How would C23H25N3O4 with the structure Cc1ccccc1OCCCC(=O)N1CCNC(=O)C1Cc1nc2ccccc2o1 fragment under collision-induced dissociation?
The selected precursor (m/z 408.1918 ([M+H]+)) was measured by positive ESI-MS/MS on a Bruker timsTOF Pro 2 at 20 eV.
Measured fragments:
high (>30%): 232.109 [C12H14N3O2+] 408.193 [C23H26N3O4+]. mid (5-30%): 134.061 [C8H8NO+] 159.081 [C11H11O+] 177.092 [C11H13O2+] 215.084 300.135 [C16H18N3O3+]. low (<5%): 214.097 [C12H12N3O+].
CCS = 190.6
